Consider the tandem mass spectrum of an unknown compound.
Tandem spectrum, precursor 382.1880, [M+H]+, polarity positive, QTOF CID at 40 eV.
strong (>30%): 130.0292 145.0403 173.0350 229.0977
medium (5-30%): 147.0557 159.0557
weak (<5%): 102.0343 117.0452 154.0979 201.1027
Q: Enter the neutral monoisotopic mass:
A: 381.1801
Q: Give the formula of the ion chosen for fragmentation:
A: C20H24N5O3+
Q: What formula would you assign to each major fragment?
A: 229.0977 C13H13N2O2+, 173.0350 C9H5N2O2+, 159.0557 C9H7N2O+, 145.0403 C8H5N2O+, 130.0292 C8H4NO+
Q: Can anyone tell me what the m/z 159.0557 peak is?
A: C9H7N2O+
Q: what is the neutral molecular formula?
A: C20H23N5O3
Q: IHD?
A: 12
Q: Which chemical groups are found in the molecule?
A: amide; benzene ring; pyrrolidine
Q: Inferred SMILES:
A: c12ccccc1c(C(=O)N1CCC(c3nc(C)no3)C1)nn(CC(C)C)c2=O
